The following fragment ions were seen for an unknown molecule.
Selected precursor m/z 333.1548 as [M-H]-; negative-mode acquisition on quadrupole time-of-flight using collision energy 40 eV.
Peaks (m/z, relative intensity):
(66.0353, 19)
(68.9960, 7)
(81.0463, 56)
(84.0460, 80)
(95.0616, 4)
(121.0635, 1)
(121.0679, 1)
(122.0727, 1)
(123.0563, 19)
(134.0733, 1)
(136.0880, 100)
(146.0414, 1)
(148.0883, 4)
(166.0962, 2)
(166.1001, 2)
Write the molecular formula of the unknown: C14H21F3N4O2
Structure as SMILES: CC(C)C(NC(=O)N1CCOC(c2ccnn2C)C1)C(F)(F)F
